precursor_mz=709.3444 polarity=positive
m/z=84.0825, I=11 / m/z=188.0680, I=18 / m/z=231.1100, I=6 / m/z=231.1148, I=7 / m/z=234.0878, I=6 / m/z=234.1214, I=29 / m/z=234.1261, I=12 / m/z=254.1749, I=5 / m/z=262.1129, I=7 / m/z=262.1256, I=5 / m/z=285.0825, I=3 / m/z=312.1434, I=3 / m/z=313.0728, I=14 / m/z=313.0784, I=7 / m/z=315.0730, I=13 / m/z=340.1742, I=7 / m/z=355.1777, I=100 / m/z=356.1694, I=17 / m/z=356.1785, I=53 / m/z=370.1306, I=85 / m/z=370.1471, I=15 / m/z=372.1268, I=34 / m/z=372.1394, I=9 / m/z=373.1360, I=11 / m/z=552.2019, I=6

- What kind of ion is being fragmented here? [2M+H]+
- What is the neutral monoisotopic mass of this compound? 354.1692
- State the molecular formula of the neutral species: C19H22N4O3
- Which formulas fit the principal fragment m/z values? 355.1777 C19H23N4O3+, 234.0878 C11H12N3O3+, 84.0825 C5H10N+
- Class-specific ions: 84.0825 = tetrahydropyridinium (piperidine type)
- Substructure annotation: amide, benzene ring, piperidine
- Give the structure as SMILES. n1nc(C2CCC2)oc1C1CCCCN1C(=O)C(=O)Nc1ccccc1
- Instrument: Bruker timsTOF Pro 2
- CE: 20/40/60 eV combined
- Collision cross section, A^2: 252.7
